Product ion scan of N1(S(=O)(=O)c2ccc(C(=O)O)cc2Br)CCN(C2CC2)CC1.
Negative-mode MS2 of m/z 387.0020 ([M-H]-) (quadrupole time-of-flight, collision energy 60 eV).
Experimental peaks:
mass/charge,rel_int,assignment
78.919,100,Br-
170.947,8,C6H4BrO-
218.912,7,C6H4BrO2S-
